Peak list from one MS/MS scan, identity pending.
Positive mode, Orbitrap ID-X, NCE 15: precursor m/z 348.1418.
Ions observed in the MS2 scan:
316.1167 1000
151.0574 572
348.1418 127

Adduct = [M+H]+
Neutral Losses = CH4O (methanol) to 316.1167
Formula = C19H22FNO2S
Smiles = N(CC(OC)c1cccc(F)c1)C(=O)C1(c2cccs2)CCCC1
